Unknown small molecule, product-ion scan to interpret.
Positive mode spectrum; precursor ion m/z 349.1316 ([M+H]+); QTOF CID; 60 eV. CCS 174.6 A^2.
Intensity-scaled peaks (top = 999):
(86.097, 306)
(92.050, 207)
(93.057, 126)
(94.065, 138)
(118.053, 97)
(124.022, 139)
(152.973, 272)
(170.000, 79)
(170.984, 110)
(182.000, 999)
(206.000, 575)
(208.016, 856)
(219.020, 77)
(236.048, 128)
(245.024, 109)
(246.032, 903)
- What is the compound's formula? C14H19F3N4OS
- Report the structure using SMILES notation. O=C(C1CCN(c2nnc(C(F)(F)F)s2)CC1)N1CCCCC1
